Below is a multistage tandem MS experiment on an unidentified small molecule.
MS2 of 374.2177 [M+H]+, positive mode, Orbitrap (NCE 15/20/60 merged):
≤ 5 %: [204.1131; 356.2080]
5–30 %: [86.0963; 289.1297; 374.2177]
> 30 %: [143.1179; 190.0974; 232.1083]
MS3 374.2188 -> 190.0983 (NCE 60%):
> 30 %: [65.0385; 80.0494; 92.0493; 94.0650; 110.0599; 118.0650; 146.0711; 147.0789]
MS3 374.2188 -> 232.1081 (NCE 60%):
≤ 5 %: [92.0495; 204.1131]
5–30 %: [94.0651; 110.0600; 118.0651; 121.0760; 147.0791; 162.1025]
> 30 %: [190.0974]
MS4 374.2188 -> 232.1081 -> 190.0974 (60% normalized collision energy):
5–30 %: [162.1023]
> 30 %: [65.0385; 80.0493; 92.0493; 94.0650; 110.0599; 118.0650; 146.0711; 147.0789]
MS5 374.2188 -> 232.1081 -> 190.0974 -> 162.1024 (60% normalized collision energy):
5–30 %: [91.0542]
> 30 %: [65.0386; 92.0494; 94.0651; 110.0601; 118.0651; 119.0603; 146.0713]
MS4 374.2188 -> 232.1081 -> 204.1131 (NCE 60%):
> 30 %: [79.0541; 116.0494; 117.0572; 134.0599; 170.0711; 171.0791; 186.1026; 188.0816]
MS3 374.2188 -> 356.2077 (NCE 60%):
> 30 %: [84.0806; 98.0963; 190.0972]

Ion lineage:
C19H28N5O3+ -(C9H16N2O2)-> C10H12N3O+
C19H28N5O3+ -(C7H14N2O)-> C12H14N3O2+ -(C2H2O)-> C10H12N3O+ -(CO)-> C9H12N3+
C19H28N5O3+ -(C7H14N2O)-> C12H14N3O2+ -(CO)-> C11H14N3O+
C19H28N5O3+ -(H2O)-> C19H26N5O2+
Which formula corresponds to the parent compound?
C19H27N5O3
Please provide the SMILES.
Cc1nn(C)c2[nH]c(=O)c(CCC(=O)NCC(=O)N3CCCCC3)c(C)c12
